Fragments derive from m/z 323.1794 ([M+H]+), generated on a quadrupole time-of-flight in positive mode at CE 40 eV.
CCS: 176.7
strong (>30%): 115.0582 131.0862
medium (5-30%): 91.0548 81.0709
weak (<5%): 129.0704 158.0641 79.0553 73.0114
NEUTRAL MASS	322.1715
PRECURSOR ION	C17H27N2O2S+
FRAGMENTS	131.0862 C10H11+, 115.0582 C6H11S+, 91.0548 C7H7+
DIAGNOSTIC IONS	91.0548 = benzyl/tropylium
FORMULA	C17H26N2O2S
RDBE	6
GROUPS	alcohol; urea; thioether; benzene ring
SMILES	CC1(CNC(=O)NC(CCCO)c2ccccc2)CCCS1
NAME	1-(4-hydroxy-1-phenylbutyl)-3-[(2-methylthiolan-2-yl)methyl]urea
